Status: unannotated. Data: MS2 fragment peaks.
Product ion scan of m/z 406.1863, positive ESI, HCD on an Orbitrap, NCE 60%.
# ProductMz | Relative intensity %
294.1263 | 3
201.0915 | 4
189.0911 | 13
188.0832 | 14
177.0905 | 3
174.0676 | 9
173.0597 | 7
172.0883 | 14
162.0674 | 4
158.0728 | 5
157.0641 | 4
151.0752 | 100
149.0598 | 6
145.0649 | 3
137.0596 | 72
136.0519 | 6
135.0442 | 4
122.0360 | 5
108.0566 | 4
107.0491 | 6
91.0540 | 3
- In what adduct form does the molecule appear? [M+NH4]+
- Proposed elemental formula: C21H24O7
- Structure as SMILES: COc1cc(CC2(O)C(=O)OCC2Cc2ccc(OC)c(OC)c2)ccc1O
- What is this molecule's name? Trachelogenin
- Reported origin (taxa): Ipomoea cairica, Trachelospermum axillare, Trachelospermum asiaticum and 2 more
